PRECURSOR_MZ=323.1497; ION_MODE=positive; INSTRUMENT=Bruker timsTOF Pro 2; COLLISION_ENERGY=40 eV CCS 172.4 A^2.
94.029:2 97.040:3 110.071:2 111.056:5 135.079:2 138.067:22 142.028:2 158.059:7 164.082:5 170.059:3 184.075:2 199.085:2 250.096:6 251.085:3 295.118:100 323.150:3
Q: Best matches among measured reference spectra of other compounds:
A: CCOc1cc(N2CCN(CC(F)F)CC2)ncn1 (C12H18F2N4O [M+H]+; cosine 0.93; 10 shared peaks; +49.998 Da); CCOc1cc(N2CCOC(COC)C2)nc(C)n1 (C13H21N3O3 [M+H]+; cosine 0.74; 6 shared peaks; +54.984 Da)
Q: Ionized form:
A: [M+H]+
Q: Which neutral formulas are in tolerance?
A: C13H19ClN8 (+0.9 ppm), C13H18F4N4O (+2.3 ppm), C13H21F3N4S (-4.6 ppm), C16H17F3N4 (+5.9 ppm), C10H23ClN8S (-9.5 ppm); 37 CHNOPSFCl formulas within 10 ppm
Q: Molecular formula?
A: C13H18F4N4O
Q: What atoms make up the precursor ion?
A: C13H19F4N4O+
Q: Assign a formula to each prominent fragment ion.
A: 295.118 C11H15F4N4O+, 164.082 C8H10N3O+, 158.059 C5H8F4N+, 138.067 C6H8N3O+, 111.056 C5H7N2O+, 97.040 C4H5N2O+
Q: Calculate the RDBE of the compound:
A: 5
Q: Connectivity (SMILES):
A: CCOc1cc(N2CCN(CC(F)(F)C(F)F)CC2)ncn1
Q: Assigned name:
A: 4-ethoxy-6-[4-(2,2,3,3-tetrafluoropropyl)piperazin-1-yl]pyrimidine
